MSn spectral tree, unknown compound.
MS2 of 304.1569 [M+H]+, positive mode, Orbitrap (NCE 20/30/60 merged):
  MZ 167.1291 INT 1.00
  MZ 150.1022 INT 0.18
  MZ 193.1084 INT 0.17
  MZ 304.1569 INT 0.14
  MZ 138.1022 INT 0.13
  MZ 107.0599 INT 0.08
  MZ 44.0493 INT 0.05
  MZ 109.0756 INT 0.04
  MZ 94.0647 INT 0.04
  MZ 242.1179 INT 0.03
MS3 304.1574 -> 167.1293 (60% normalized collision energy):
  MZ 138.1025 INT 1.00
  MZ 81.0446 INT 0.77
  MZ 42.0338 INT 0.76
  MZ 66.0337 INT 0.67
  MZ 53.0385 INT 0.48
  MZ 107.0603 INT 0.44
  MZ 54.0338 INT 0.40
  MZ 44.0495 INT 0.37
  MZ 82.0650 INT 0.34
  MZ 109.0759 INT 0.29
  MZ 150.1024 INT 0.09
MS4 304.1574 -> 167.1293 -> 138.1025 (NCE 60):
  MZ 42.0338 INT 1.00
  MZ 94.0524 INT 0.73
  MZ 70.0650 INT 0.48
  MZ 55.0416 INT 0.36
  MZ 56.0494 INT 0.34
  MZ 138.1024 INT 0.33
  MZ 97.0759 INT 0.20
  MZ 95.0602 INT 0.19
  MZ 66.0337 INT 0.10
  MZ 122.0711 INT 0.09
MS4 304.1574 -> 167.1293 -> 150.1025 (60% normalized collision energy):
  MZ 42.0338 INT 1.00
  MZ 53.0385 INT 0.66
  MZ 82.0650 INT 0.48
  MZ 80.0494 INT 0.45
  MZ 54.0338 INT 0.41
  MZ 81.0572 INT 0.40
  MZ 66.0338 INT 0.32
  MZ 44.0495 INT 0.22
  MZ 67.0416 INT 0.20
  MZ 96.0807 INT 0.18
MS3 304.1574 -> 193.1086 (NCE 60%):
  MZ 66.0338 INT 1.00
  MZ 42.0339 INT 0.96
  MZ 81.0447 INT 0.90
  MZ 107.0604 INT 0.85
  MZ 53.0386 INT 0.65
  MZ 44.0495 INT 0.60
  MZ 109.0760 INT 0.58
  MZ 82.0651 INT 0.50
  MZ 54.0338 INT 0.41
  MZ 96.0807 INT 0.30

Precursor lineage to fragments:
C15H19FN5O+ -(C7H4FNO)-> C8H15N4+ -(CH3N)-> C7H12N3+
C15H19FN5O+ -(C7H4FNO)-> C8H15N4+ -(H3N)-> C8H12N3+
C15H19FN5O+ -(C6H6FN)-> C9H13N4O+
FORMULA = C15H18FN5O
SMILES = Cc1cc(N(C)C)nc(CNC(=O)Nc2ccccc2F)n1
